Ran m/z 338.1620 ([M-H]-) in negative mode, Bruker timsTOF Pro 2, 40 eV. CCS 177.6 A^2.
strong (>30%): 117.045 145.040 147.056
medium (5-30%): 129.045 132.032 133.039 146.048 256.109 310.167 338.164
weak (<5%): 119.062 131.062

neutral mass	339.1695
candidate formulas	C18H21N5O2 (-0.7 ppm), C17H26ClN3O2 (-6.1 ppm), C11H26N5O5P (+6.3 ppm), C12H23F2N5O4 (-7.5 ppm); 30 CHNOPSFCl formulas within 10 ppm
formula	C18H21N5O2
fragments	147.056 C8H7N2O-; 145.040 C8H5N2O-; 117.045 C7H5N2-
smiles	Cn1ccnc1C1CCCN1CC(=O)N1CC(=O)Nc2ccccc21
